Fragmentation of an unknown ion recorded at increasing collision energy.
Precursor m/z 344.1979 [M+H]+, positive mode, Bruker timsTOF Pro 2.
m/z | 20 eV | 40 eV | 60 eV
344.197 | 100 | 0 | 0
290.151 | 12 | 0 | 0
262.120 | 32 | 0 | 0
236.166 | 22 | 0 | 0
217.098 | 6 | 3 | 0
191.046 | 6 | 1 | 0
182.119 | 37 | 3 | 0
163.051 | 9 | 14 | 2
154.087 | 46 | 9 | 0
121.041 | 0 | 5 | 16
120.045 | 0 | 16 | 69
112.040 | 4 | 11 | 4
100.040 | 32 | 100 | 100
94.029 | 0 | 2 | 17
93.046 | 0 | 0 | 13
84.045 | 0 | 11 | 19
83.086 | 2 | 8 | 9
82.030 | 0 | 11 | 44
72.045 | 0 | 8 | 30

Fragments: 290.151 C15H20N3O3+; 262.120 C13H16N3O3+; 163.051 C8H7N2O2+; 121.041 C6H5N2O+; 94.029 C5H4NO+; 93.046 C5H5N2+; 82.030 C4H4NO+
Formula: C19H25N3O3
Smiles: c1ccoc1-c1noc(CCC(=O)N(CC2CC2)C2CCCCC2)n1
